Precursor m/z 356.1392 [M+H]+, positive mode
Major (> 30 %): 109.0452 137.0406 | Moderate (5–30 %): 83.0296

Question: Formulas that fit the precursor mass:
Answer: C14H27ClFN3S2 (+0.1 ppm), C12H15F2N9O2 (+0.7 ppm), C17H17F4N3O (+3.2 ppm), C9H22ClN9O2S (+3.8 ppm); 72 CHNOPSFCl formulas within 10 ppm
Question: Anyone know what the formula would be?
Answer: C17H17F4N3O
Question: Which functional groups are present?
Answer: amide; benzene ring; piperidine; imidazole; trifluoromethyl; aryl fluoride
Question: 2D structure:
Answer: Cc1ccc(F)cc1C(=O)N1CCCC(c2ncc(C(F)(F)F)[nH]2)C1
Question: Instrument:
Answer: Bruker timsTOF Pro 2
Question: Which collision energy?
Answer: 60 eV
Question: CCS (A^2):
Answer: 176.3
